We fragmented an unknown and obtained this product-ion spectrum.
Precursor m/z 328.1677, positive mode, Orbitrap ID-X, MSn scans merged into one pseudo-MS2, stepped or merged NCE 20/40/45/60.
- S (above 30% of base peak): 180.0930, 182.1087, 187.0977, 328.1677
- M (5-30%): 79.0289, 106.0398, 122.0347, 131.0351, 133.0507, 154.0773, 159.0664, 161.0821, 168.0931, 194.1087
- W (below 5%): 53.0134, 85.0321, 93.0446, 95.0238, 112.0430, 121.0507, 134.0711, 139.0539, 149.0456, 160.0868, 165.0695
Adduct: [M+H]+
Formula: C16H18FN7
Smiles: CCc1ncnc(N2CCCN(c3nccc(C#N)n3)CC2)c1F
